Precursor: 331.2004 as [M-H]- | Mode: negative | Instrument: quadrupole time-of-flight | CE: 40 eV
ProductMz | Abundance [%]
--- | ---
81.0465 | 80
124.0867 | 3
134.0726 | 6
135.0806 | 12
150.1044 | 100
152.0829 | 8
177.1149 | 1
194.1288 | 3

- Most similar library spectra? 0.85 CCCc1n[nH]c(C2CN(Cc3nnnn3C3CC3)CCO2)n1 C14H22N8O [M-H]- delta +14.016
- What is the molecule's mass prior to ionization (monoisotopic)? 332.2073
- Formula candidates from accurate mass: C15H24N8O (+1.1 ppm), C14H29ClN6O (-4.4 ppm), C9H26F2N8O3 (-5.8 ppm); 17 CHNOPSFCl formulas within 10 ppm
- Composition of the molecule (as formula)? C15H24N8O
- Sum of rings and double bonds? 8
- Elucidated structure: CC(C)(C)c1n[nH]c(C2CN(Cc3nnnn3C3CC3)CCO2)n1
